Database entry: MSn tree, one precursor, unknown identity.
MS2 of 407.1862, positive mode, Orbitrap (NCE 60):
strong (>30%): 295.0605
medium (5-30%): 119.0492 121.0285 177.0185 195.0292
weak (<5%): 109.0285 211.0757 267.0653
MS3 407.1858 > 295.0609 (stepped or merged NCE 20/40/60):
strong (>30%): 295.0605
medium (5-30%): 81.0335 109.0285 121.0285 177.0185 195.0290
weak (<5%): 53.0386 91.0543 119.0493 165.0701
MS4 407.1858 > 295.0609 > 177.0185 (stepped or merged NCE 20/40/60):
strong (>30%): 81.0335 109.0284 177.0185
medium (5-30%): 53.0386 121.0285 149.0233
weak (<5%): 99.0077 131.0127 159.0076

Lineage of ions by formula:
C25H27O5+ -(C8H16)-> C17H11O5+
Q: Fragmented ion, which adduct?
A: [M+H]+
Q: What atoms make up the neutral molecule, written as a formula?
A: C25H26O5
Q: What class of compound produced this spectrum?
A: Phenylpropanoids and polyketides > Isoflavonoids > Isoflavans
Q: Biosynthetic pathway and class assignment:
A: Shikimates and Phenylpropanoids / Isoflavonoids
Q: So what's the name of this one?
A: 6,8-diprenylgenistein
Q: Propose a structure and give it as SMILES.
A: CC(C)=CCc1c(O)c(CC=C(C)C)c2occ(-c3ccc(O)cc3)c(=O)c2c1O
Q: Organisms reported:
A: Millettia pachycarpa, Glycyrrhiza uralensis and 8 more
